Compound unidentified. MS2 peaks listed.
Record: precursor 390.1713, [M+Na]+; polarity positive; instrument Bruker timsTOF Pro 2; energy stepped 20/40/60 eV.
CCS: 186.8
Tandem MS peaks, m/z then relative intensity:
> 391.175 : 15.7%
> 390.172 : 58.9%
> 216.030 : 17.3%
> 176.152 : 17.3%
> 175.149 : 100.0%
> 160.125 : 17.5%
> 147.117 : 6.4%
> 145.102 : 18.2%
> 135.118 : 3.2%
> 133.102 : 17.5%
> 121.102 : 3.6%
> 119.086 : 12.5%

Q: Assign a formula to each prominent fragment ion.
175.149 C13H19+, 145.102 C11H13+, 133.102 C10H13+
Looking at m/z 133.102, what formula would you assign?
C10H13+
To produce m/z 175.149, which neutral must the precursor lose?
C6H10NNaO4S
Elemental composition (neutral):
C19H29NO4S
Identify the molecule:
(4-tert-butyl-2,6-dimethylphenyl)methyl 2-(1,1-dioxo-1lambda6-thiomorpholin-4-yl)acetate
Structure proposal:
c1(C)cc(C(C)(C)C)cc(C)c1COC(=O)CN1CCS(=O)(=O)CC1
